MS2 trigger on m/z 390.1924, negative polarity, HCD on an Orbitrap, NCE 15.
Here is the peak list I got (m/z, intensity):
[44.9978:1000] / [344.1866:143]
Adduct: [M+HCOO]-
Neutral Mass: 345.1940
Candidate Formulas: C11H29FN5O4P (+0.2 ppm), C20H27NO4 (+0.5 ppm), C21H28FNS (+4.5 ppm), C10H28FN7O3S (-4.8 ppm); 15 CHNOPSFCl formulas within 5 ppm
Formula: C20H27NO4
Neutral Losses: CH2O2 (formic acid from the adduct) to 344.1866
Smiles: c1cc(OCCCC)ccc1C(=O)NCCC(O)c1cc(C)oc1C
